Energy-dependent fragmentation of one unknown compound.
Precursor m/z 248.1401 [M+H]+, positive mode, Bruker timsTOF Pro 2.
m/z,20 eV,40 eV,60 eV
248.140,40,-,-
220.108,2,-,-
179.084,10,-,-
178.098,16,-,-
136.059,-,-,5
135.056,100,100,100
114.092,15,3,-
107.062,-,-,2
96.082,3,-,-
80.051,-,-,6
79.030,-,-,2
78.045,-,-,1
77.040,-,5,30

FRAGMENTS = 179.084 C9H11N2O2+, 178.098 C9H12N3O+, 135.056 C7H7N2O+, 114.092 C6H12NO+, 77.040 C6H5+
FORMULA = C13H17N3O2
NAME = 4-{1H,4H,5H,6H-cyclopenta[c]pyrazole-3-carbonyl}-7-oxa-4-azaspiro[2.5]octane
SMILES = O=C(c1n[nH]c2c1CCC2)N1CCOCC12CC2
